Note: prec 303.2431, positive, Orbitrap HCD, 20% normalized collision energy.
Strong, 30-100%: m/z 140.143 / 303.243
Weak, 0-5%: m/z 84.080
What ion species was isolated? [M+H]+. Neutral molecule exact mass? 302.2358. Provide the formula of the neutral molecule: C19H30N2O. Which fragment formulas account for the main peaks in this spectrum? 140.143 C9H18N+. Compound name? 1-isopentyl-N-mesityl-2-pyrrolidinecarboxamide. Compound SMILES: Cc1cc(C)c(NC(=O)C2CCCN2CCC(C)C)c(C)c1.
